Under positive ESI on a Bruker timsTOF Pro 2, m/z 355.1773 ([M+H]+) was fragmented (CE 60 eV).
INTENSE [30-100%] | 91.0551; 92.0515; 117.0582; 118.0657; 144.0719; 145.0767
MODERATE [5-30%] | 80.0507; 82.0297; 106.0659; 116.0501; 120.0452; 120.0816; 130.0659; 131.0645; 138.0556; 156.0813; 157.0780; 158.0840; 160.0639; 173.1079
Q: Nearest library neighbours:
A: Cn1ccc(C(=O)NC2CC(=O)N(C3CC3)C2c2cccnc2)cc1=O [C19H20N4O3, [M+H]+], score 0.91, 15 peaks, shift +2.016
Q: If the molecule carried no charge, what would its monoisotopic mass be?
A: 354.1692
Q: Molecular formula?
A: C19H22N4O3
Q: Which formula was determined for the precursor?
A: C19H23N4O3+
Q: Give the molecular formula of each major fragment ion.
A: 145.0767 C9H9N2+; 118.0657 C8H8N+; 117.0582 C8H7N+
Q: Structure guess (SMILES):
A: CCc1onc(C)c1C(=O)NC1CC(=O)N(C2CC2)C1c1cccnc1
